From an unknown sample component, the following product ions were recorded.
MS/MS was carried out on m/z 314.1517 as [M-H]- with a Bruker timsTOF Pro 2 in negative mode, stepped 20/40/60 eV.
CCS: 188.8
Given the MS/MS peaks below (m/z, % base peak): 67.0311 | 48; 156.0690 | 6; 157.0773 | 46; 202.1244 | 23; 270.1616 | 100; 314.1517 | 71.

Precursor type [M-H]-; M(neutral) = 314.1517 + 1.0073 = 315.1590 Da.
Entry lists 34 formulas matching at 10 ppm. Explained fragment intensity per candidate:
C17H21N3O3 +2.2 ppm, 100%
C11H22N7O2P +5.4 ppm, 100%
C10H18FN9O2 +7.1 ppm, 100%
Rather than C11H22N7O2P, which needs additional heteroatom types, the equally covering C17H21N3O3 is selected (+2.2 ppm, RDBE 9).
Assign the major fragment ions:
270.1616 C16H20N3O-, loss of carbon dioxide (CO2)
202.1244 C13H16NO-, loss of C4H4N2O2
157.0773 C10H9N2-, loss of C7H11NO3
156.0690 C10H8N2-, loss of C7H12NO3
67.0311 C3H3N2-, loss of C14H17NO3
Cleavage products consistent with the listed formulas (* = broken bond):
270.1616 *C(CC(C)C)NC(=O)c1ccc(Cn2ccnc2)cc1
202.1244 *Cc1ccc(C(=O)NC(*)CC(C)C)cc1
157.0773 *c1ccc(Cn2ccnc2)cc1
156.0690 *c1ccc(Cn2ccnc2)cc1
Everything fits 2-({4-[(1H-imidazol-1-yl)methyl]phenyl}formamido)-4-methylpentanoic acid, C17H21N3O3, SMILES CC(C)CC(NC(=O)c1ccc(Cn2ccnc2)cc1)C(=O)O.
